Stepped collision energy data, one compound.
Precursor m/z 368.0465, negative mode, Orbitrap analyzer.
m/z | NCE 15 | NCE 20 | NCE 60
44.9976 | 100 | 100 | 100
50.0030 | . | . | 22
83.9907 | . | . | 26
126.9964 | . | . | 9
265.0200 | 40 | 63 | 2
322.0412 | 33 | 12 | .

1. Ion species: [M+HCOO]-
2. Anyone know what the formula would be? C14H14ClN3O2S
3. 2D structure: CNC(=O)c1nc(C(=O)NCCc2ccc(Cl)cc2)cs1
4. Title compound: N4-[2-(4-CHLOROPHENYL)ETHYL]-N2-METHYL-1,3-THIAZOLE-2,4-DICARBOXAMIDE
